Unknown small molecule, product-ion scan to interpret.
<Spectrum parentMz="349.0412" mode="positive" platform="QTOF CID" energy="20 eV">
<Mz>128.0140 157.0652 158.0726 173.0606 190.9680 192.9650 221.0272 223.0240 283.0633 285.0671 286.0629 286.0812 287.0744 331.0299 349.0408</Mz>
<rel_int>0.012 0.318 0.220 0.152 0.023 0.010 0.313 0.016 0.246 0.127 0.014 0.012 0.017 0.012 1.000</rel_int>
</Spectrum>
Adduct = [M+H]+
Neutral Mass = 348.0335
Precursor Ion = C16H14ClN2O3S+
Fragments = 285.0671 C15H13N2O2S+; 221.0272 C11H9O3S+; 157.0652 C11H9O+
Formula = C16H13ClN2O3S
Rdbe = 11
Groups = methoxy; aniline nitrogen; sulfonamide; benzene ring; pyridine; aryl chloride
Smiles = COc1ccc2cc(S(=O)(=O)Nc3ccc(Cl)cn3)ccc2c1
